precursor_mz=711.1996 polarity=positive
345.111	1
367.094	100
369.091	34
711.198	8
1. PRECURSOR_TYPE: [2M+Na]+
2. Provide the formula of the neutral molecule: C17H17ClN4O2
3. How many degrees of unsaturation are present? 11
4. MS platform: Bruker timsTOF Pro 2
5. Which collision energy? 20 eV
6. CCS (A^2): 257.0
